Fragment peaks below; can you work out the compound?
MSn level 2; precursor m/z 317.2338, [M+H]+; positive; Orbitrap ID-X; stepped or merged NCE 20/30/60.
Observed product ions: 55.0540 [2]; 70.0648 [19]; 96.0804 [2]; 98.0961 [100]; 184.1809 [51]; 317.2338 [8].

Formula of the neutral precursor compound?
C18H28N4O
Annotated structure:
CN1CCCC(N2CCN(C(=O)NCc3ccccc3)CC2)C1
